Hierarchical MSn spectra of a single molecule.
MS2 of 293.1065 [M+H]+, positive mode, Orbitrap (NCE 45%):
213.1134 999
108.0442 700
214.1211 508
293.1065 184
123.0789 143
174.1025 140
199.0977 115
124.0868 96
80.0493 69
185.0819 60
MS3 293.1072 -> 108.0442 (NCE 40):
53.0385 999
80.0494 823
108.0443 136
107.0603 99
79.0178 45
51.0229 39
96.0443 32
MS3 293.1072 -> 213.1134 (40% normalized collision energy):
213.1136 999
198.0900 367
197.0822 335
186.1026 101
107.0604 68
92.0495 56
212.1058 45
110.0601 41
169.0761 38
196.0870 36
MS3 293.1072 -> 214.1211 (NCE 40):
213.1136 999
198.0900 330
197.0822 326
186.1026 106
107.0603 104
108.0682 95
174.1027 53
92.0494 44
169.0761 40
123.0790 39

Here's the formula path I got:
C13H17N4O2S+ -(CH4O2S)-> C12H13N4+
C13H17N4O2S+ -(CH3O2S)-> C12H14N4+
{"formula": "C13H16N4O2S", "smiles": "CCc1cc(NCc2ccc(S(C)(=O)=O)nc2)ncn1"}
